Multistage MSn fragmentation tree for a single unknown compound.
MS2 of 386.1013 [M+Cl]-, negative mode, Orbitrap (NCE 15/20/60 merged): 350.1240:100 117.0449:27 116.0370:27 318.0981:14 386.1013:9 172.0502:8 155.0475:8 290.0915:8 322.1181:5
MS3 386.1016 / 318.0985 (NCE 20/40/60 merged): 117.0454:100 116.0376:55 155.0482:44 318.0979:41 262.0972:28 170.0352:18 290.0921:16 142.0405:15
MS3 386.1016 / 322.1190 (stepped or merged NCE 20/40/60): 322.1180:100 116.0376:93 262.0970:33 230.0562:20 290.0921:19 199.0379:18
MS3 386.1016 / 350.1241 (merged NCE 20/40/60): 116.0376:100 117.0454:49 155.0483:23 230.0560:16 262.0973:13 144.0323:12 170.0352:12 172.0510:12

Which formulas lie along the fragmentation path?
C18H17ClN5O3-, minus CH5ClO gives C17H12N5O2-
C18H17ClN5O3-, minus ClH gives C18H16N5O3-
1. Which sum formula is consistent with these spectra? C18H17N5O3
2. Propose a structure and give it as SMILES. COC(=O)C(Cc1ccccc1)NC(=O)c1cccc(-n2cnnn2)c1
